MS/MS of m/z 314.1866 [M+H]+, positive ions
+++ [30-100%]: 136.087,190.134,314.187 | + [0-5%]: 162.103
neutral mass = 313.1790
formula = C18H23N3O2
fragments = 190.134 C11H16N3+; 136.087 C7H10N3+
smiles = COc1ccc(OC2CCN(c3ncc(C)c(C)n3)CC2)cc1
instrument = Orbitrap ID-X
collision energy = NCE 20%
